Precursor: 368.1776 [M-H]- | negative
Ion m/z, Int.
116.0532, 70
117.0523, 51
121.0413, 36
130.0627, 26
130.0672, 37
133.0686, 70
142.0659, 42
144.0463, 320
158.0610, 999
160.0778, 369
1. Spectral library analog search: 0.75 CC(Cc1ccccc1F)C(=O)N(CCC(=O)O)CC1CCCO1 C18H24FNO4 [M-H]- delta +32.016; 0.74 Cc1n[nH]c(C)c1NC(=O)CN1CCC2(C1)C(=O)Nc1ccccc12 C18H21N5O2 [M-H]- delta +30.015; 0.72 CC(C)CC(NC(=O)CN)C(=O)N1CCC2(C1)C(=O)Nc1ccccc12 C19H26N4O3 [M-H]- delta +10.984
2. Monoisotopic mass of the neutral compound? 369.1853
3. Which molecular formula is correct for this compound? C21H24FN3O2
4. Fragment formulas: 158.0610 C10H8NO-, 142.0659 C10H8N-
5. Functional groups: amide; benzene ring; pyridine; piperidine; aryl fluoride
6. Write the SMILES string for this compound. CC(Cc1ccccc1F)C(=O)NC1CCN(C(=O)c2ccncc2)CC1
7. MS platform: Bruker timsTOF Pro 2
8. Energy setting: 60 eV
9. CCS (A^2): 192.9
